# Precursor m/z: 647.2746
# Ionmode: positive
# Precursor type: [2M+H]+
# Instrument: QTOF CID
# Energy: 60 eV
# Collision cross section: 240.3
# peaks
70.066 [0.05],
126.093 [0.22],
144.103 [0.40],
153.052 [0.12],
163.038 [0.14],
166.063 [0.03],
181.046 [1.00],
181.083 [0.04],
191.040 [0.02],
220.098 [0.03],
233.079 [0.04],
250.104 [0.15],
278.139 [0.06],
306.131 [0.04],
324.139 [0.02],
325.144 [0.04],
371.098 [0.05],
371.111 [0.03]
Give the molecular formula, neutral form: C17H19F2NO3
What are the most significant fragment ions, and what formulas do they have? 250.104 C14H14F2NO+, 181.046 C10H7F2O+, 144.103 C7H14NO2+, 126.093 C7H12NO+, 70.066 C4H8N+
Give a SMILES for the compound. c1(F)cccc(C2CC2C(=O)N(CC(C)C(=O)O)C2CC2)c1F
